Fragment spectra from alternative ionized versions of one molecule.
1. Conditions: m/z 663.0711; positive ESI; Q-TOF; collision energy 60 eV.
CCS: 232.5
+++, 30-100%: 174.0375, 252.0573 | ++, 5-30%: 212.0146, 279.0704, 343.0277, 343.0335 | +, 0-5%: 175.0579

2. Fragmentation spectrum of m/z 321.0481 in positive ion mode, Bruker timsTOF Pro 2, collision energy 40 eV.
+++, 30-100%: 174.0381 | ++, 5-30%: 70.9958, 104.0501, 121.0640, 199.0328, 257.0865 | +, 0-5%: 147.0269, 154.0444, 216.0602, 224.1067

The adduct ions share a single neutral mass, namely 320.0409 from 663.0711 as [2M+Na]+, 320.0408 from 321.0481 as [M+H]+.
1. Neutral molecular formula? C13H12N4O2S2
2. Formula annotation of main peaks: from the [2M+Na]+ precursor, 174.0375 C10H8NS+
3. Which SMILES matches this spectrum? Cn1cnnc1S(=O)(=O)Cc1csc(-c2ccccc2)n1
